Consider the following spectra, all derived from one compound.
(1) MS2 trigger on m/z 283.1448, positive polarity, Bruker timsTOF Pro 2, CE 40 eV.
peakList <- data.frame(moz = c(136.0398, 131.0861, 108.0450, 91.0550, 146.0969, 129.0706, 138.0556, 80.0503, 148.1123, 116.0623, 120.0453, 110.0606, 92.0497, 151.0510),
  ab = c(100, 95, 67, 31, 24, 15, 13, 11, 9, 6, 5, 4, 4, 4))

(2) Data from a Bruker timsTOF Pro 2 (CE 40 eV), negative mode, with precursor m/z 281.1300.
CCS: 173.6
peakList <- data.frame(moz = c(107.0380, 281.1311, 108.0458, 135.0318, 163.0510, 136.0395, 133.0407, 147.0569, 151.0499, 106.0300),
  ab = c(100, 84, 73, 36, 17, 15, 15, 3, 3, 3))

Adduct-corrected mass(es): 282.1375 from 283.1448 as [M+H]+; 282.1373 from 281.1300 as [M-H]-.
{"formula": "C17H18N2O2", "fragments": "from the [M-H]- precursor, 163.0510 C8H7N2O2-, 136.0395 C7H6NO2-, 135.0318 C7H5NO2-, 108.0458 C6H6NO-, 107.0380 C6H5NO-", "smiles": "Cc1cc(=O)[nH]cc1C(=O)N1CCCC1c1ccccc1"}
